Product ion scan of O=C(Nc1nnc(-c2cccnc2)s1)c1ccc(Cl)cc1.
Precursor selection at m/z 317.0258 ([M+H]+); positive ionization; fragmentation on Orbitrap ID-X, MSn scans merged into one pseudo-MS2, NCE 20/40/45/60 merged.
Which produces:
STRONG [above 30% of base peak]: 317.0255
MEDIUM [5-30%]: 75.0228 105.0445 121.0394 129.0099 138.9942 139.0055 258.0427
